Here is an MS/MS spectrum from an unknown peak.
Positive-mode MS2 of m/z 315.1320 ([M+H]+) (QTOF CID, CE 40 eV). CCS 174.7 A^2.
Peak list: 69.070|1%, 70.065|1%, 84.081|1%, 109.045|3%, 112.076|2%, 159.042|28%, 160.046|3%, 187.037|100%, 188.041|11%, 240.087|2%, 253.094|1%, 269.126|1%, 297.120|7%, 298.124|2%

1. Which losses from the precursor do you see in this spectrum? H2O (water) to 297.120
2. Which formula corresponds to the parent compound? C15H17F3N2O2
3. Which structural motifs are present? amide; lactam; benzene ring; trifluoromethyl
4. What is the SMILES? Cc1ccc(C(=O)NCC2CCCC(=O)N2)cc1C(F)(F)F
